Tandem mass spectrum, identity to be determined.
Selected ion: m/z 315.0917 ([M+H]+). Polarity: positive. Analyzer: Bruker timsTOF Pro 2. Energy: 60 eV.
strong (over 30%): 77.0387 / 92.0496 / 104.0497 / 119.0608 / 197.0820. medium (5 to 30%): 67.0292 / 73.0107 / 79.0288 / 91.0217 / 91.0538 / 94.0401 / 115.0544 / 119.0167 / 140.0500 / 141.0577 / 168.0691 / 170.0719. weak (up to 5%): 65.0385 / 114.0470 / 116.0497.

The [M+H]+ assignment implies a neutral mass of 315.0917 - 1.0073 = 314.0844 Da.
Even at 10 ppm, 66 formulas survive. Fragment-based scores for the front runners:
C13H8F2N8 +1.4 ppm, 88%
C12H15FN4O3S -1.5 ppm, 92%
C15H14N4O2S +2.2 ppm, 93%
C10H9F3N8O -2.3 ppm, 92%
C7H10F4N8O2 -5.9 ppm, 91%
Discriminating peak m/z 73.0107: C15H14N4O2S explains as C3H5S+; C10H9F3N8O has no candidate.
Assigned: C15H14N4O2S; ppm error +2.2; rings + double bonds 11.
The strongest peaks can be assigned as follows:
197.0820 C11H9N4+, loss of C4H6O2S
119.0167 C4H7O2S+, loss of C11H8N4
91.0217 C3H7OS+, loss of C12H8N4O
77.0387 C6H5+, loss of C9H10N4O2S; phenyl
73.0107 C3H5S+, loss of C12H10N4O2
Fragmentation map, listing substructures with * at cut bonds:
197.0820 *c1ccc2nnc(-c3ccccc3)n2n1
119.0167 *SCC(C)C(=O)O
77.0387 *c1ccccc1
73.0107 *SCC(*)C
Final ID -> CC(CSc1ccc2nnc(-c3ccccc3)n2n1)C(=O)O | C15H14N4O2S
